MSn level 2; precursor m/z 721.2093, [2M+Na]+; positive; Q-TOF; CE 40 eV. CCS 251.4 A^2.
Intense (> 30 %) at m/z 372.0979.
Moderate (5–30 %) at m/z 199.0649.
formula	C16H19N3O4S
rdbe	9
